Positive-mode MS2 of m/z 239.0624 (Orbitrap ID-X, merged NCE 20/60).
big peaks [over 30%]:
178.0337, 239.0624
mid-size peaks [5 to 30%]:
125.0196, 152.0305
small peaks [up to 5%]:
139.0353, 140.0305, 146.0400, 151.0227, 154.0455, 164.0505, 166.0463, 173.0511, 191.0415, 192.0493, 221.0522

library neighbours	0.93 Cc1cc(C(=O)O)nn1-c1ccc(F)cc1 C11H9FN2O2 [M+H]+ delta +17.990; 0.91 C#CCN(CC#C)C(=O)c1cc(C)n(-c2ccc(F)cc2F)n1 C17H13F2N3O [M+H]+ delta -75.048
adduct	[M+H]+
neutral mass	238.0554
formula	C11H8F2N2O2
precursor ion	C11H9F2N2O2+
fragments	221.0522 C11H7F2N2O+; 178.0337 C9H4F2N2+
smiles	Cc1cc(C(=O)O)nn1-c1ccc(F)cc1F
